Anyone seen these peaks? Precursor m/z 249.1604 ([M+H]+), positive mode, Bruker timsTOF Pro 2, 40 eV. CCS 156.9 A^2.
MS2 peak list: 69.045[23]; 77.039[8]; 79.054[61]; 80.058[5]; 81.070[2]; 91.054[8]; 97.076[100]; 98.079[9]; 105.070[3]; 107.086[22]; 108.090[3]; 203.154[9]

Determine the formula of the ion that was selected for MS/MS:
C14H21N2O2+
Neutral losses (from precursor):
CH2O2 (formic acid (or H2O + CO)) to 203.154
Elemental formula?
C14H20N2O2
Structural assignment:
CCc1cnn(C2(C(=O)O)CC3CCC(C3)C2)c1
